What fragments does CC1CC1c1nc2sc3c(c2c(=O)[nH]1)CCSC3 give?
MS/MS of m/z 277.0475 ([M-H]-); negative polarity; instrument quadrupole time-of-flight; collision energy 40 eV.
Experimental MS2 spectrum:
above 30% of base peak at m/z 231.060 216.037.
5-30% at m/z 190.021 215.028 150.002 80.051 151.010 243.060.
below 5% at m/z 109.012.
